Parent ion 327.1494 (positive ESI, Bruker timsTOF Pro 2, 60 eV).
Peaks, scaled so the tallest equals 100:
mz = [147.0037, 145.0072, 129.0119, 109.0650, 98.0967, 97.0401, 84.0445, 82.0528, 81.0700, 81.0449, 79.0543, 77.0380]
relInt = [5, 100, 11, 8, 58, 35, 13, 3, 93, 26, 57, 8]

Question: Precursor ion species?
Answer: [M+H]+
Question: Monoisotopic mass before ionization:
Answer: 326.1413
Question: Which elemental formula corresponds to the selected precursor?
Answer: C14H23N4O3S+
Question: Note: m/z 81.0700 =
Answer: C6H9+
Question: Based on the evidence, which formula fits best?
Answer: C14H22N4O3S
Question: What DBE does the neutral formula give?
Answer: 6
Question: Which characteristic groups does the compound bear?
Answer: amide; sulfonamide; pyrazole
Question: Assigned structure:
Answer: C=CCNC(=O)C1(NS(=O)(=O)c2cnn(C)c2)CCCCC1
